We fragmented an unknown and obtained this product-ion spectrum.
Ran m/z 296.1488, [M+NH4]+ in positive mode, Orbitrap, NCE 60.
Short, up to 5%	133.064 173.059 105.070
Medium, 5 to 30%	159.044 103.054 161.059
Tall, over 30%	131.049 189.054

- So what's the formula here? C15H18O5
- Which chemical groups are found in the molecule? alcohol, methoxy, benzene ring
- Molecular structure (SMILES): COc1ccc2ccc(=O)oc2c1CC(O)C(C)(C)O
- What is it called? Meranzin
